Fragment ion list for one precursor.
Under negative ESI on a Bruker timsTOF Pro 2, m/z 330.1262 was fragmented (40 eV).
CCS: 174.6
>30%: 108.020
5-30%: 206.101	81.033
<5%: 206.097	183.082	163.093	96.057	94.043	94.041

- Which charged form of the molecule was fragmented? [M-H]-
- Exact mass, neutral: 331.1332
- Formula, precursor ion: C17H17FN3O3-
- How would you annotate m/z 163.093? C11H12F-
- Candidate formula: C17H18FN3O3
- how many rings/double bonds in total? 10
- Please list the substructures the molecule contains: carboxylic acid, amide, benzene ring, pyrazole, aryl fluoride
- What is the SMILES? CC1(C)CC1(C(=O)Nc1ccn(CC(=O)O)n1)c1ccc(F)cc1
- Identify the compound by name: 2-{3-[1-(4-fluorophenyl)-2,2-dimethylcyclopropaneamido]-1H-pyrazol-1-yl}acetic acid
